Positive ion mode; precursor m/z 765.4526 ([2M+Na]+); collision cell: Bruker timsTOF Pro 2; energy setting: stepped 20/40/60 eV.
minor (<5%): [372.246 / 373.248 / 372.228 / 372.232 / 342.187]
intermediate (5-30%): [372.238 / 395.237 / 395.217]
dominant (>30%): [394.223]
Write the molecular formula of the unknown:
C20H29N5O2
